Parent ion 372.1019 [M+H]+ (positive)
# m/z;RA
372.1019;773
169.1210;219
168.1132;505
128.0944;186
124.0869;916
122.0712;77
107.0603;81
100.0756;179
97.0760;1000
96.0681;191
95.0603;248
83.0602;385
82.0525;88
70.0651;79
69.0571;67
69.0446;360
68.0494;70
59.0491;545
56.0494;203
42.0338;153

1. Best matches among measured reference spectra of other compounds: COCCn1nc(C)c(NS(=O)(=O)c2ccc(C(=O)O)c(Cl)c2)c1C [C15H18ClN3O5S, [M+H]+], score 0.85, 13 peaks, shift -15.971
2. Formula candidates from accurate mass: C14H20ClF2NO6 (-0.3 ppm), C15H18FN3O5S (-1.3 ppm), C12H19F2N3O6S (-4.4 ppm), C7H18Cl2F3N9O (-4.6 ppm); 61 CHNOPSFCl formulas within 5 ppm
3. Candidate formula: C15H18FN3O5S
4. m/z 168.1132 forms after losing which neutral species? C7H5FO4S
5. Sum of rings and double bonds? 8
6. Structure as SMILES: COCCn1nc(C)c(NS(=O)(=O)c2ccc(C(=O)O)c(F)c2)c1C
7. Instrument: Orbitrap ID-X, MSn scans merged into one pseudo-MS2
8. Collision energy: stepped or merged NCE 20/40/45/60
